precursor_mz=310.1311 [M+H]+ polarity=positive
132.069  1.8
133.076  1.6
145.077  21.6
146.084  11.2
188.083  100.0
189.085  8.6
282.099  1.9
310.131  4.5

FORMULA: C16H15N5O2
GROUPS: nitrile; pyridine; imidazole; pyrimidine
SMILES: CCn1cc(C#N)c(=O)n(Cc2c(C)nc3ccccn23)c1=O
INSTRUMENT: Bruker timsTOF Pro 2
COLLISION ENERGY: 40 eV
